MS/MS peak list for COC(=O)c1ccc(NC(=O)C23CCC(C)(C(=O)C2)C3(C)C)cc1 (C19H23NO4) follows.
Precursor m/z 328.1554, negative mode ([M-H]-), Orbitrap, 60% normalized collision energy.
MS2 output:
BEGIN PEAKS
91.0422:42
135.0319:278
149.0964:27
150.0553:1000
151.1120:79
328.1548:67
END PEAKS
